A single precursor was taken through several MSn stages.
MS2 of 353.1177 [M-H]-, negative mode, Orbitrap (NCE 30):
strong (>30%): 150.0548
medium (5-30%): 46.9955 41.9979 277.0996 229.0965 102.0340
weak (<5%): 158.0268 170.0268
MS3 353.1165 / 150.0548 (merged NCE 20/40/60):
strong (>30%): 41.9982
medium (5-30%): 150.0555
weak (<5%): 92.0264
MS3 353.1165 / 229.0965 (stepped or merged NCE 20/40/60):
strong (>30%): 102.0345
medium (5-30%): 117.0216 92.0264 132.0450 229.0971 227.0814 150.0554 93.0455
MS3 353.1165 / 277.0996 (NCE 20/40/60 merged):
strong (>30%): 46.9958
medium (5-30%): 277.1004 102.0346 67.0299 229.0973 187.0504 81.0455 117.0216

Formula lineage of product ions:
C16H21N2O5S-, minus C3H8O3S gives C13H13N2O2-
1. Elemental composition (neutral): C16H22N2O5S
2. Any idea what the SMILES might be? COC(=O)C(CCSC)NC(=O)CNC(=O)c1ccc(OC)cc1
